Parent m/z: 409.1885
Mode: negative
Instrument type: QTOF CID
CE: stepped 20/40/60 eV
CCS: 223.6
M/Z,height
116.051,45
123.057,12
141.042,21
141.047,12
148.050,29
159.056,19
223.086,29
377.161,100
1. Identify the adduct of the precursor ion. [M-H]-
2. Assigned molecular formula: C22H26N4O4
3. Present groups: amide, methoxy, benzene ring, indole, piperidine
4. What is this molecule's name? 7-{4-methoxy-4-[3-(oxan-4-yl)-1,2,4-oxadiazol-5-yl]piperidine-1-carbonyl}-1H-indole
5. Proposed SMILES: COC1(c2nc(C3CCOCC3)no2)CCN(C(=O)c2cccc3cc[nH]c23)CC1
